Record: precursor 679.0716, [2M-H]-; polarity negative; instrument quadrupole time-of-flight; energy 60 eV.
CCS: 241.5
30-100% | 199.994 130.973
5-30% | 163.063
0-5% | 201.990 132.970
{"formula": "C13H13ClN4O3S", "rdbe": "9", "groups": "carboxylic acid; amide; thiophene; aryl chloride", "smiles": "Cc1csc(C(=O)N2Cc3nnc(C)n3CC2C(=O)O)c1Cl"}
